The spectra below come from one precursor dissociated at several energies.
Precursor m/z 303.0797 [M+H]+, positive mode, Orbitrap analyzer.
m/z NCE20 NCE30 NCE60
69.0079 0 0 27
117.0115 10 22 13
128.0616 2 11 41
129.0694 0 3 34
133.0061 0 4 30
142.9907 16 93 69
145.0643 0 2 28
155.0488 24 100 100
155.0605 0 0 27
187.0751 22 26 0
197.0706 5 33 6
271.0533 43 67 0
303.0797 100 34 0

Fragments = 271.0533 C14H11N2O2S+; 197.0706 C12H9N2O+; 187.0751 C12H11O2+; 155.0605 C10H7N2+; 145.0643 C10H9O+; 129.0694 C10H9+; 128.0616 C10H8+; 117.0115 C3H5N2OS+
Formula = C15H14N2O3S
Smiles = COC(=O)C1=C(C)N=C2SCC(=O)N2C1c1ccccc1
